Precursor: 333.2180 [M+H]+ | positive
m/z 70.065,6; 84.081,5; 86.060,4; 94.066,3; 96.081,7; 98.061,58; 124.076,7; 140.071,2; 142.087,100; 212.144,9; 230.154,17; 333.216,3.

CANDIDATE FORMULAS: C19H28N2O3 (+2.2 ppm), C14H29ClN6O (+4.8 ppm), C14H26F2N6O (-8.7 ppm), C24H28O (-9.9 ppm); 19 CHNOPSFCl formulas within 10 ppm
FORMULA: C19H28N2O3
SMILES: O=C1CCCN1CC(O)CN1CCC(c2ccccc2CO)CC1
INSTRUMENT: Bruker timsTOF Pro 2
COLLISION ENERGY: 40 eV
CCS: 183.5
